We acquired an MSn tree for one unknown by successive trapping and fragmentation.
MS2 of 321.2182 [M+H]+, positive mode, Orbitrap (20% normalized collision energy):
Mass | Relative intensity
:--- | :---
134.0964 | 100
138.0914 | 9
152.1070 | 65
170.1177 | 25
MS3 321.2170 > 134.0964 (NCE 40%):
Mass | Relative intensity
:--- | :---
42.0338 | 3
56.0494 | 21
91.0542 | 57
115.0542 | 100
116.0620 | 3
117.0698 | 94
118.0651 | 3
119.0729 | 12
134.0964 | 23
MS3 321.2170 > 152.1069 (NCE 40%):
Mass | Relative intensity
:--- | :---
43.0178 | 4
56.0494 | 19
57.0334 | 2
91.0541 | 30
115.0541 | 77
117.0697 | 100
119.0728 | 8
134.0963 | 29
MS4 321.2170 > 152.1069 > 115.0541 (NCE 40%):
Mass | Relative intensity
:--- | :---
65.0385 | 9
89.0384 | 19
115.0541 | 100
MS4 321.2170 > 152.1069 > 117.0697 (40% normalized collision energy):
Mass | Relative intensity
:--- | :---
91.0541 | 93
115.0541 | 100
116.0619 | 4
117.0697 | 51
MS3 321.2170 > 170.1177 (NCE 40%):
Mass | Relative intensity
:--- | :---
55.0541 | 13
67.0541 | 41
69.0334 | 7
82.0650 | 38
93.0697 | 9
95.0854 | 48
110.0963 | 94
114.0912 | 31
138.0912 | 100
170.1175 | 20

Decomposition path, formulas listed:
C18H29N2O3+ -(C9H17NO3)-> C9H12N+
C18H29N2O3+ -(C9H15NO2)-> C9H14NO+ -(H7NO)-> C9H7+
C18H29N2O3+ -(C9H15NO2)-> C9H14NO+ -(H5NO)-> C9H9+
C18H29N2O3+ -(C9H13NO)-> C9H16NO2+
{"formula": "C18H28N2O3", "smiles": "COC(C1CCCN1)C(C)C(=O)NC(C)C(O)c1ccccc1", "name": "Dap-NE"}
